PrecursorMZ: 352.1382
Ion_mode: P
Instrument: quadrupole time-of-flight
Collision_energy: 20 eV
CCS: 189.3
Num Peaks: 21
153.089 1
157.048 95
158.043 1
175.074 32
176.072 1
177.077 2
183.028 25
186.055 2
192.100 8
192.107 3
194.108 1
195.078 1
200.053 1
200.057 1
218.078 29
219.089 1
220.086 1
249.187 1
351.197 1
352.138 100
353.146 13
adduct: [M+Na]+
neutral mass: 329.1488
formula: C16H19N5O3
groups: methoxy, urea, pyridine, furan
smiles: CCc1ccc(C(COC)NC(=O)Nc2nnc3ccccn23)o1
name: 3-[1-(5-ethylfuran-2-yl)-2-methoxyethyl]-1-{[1,2,4]triazolo[4,3-a]pyridin-3-yl}urea
